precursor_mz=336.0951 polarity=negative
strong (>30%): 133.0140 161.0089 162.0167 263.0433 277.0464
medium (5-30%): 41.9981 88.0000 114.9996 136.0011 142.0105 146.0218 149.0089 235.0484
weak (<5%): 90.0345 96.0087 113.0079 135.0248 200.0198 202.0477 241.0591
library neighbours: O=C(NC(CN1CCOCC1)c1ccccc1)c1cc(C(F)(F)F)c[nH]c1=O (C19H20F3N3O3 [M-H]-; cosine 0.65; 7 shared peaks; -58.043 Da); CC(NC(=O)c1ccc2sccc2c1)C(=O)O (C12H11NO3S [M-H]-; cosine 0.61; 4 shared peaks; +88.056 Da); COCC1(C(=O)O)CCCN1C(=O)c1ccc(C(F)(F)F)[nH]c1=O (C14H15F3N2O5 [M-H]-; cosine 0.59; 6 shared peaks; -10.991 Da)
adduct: [M-H]-
formula: C16H14F3N3O2
precursor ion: C16H13F3N3O2-
fragments: 162.0167 C6H3F3NO-; 161.0089 C6H2F3NO-; 146.0218 C6H3F3N-; 133.0140 C5H2F3N-; 41.9981 CNO-
rdbe: 10
smiles: O=C(c1cc(C(F)(F)F)c[nH]c1=O)N(Cc1ccccn1)C1CC1
instrument: Orbitrap ID-X
collision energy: 60% (normalized)
